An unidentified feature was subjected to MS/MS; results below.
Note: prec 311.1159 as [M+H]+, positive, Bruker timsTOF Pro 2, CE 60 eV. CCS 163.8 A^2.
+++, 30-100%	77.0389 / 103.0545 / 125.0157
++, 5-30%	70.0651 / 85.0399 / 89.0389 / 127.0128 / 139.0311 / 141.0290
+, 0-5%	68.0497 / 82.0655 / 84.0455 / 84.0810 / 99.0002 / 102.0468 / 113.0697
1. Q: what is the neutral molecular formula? C15H19ClN2O3
2. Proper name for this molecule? methyl 3-[3-(3-chlorophenyl)propanamido]pyrrolidine-1-carboxylate
3. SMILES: COC(=O)N1CCC(NC(=O)CCc2cccc(Cl)c2)C1
